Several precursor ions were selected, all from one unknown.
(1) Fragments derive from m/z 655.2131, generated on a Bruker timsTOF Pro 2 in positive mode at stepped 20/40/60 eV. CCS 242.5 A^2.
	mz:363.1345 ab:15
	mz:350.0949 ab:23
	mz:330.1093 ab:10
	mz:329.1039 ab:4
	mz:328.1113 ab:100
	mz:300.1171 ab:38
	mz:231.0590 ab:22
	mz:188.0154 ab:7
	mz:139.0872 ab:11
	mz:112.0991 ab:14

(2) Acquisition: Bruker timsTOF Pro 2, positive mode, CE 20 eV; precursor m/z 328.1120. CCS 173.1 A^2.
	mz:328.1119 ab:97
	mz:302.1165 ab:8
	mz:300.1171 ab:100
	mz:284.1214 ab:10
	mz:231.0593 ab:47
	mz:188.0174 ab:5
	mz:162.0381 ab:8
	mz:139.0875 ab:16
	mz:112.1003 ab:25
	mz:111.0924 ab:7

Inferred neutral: 327.1029 from 655.2131 as [2M+H]+, 327.1047 from 328.1120 as [M+H]+
FORMULA	C17H17N3O2S
FRAGMENTS	from the [M+H]+ precursor, 300.1171 C16H18N3OS+, 284.1214 C16H18N3S+, 231.0593 C12H11N2OS+, 139.0875 C7H11N2O+, 112.1003 C6H12N2+
SMILES	O=C(c1nc(-c2ccccc2)cs1)N1CCN(C2CC2)C(=O)C1
